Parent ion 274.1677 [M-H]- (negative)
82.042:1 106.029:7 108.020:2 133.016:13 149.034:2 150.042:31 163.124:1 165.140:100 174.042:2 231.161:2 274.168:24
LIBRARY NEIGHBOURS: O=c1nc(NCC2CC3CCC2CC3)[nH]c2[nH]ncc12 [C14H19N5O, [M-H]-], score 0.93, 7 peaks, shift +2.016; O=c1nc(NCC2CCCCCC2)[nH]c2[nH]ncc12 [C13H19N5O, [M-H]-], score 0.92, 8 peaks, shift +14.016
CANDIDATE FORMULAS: C14H21N5O (+1.3 ppm), C12H26N3O2P (-4.7 ppm), C13H26ClN3O (-5.3 ppm), C9H21F4N5 (+6.1 ppm); 7 CHNOPSFCl formulas within 10 ppm
FORMULA: C14H21N5O
FRAGMENTS: 150.042 C5H4N5O-; 133.016 C5HN4O-
SMILES: CC(C)(C)C1CCCC1Nc1nc(=O)c2cn[nH]c2[nH]1
INSTRUMENT: Bruker timsTOF Pro 2
COLLISION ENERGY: 40 eV
CCS: 170.1
